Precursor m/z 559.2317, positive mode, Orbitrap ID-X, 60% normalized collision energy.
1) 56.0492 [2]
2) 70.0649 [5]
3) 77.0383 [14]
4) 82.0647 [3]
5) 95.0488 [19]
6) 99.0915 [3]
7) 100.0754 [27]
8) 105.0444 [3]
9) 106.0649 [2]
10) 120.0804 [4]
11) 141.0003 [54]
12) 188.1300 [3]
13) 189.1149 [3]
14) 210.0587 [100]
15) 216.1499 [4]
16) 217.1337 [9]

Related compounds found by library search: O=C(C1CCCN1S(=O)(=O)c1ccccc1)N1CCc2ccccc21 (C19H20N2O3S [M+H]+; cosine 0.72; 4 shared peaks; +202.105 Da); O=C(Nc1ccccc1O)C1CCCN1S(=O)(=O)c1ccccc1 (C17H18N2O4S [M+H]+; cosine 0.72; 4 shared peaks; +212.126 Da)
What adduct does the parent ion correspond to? [M+H]+
Elemental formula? C26H34N6O6S
Which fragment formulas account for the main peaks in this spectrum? 217.1337 C13H17N2O+; 210.0587 C10H12NO2S+; 141.0003 C6H5O2S+; 100.0754 C5H10NO+; 77.0383 C6H5+
Precursor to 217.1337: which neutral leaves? C13H18N4O5S
Is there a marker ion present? 120.0804 = phenylalanine immonium; 77.0383 = phenyl; 70.0649 = pyrrolinium (proline/pyrrolidine immonium)
Which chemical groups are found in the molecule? carboxylic acid, amide, sulfonamide, guanidine, benzene ring, pyrrolidine
Which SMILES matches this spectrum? NC(N)=NCCCCC(=O)Nc1ccc(CC(NC(=O)C2CCCN2S(=O)(=O)c2ccccc2)C(=O)O)cc1
